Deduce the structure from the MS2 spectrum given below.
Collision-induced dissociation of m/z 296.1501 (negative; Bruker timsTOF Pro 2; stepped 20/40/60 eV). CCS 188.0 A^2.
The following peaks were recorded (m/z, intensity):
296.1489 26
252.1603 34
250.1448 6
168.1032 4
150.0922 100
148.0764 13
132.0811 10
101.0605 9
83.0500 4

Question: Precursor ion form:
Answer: [M-H]-
Question: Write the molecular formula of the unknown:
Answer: C15H23NO5
Question: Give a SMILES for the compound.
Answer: C1CC(OCC2CCCO2)CCN1C(=O)C1(C(=O)O)CC1
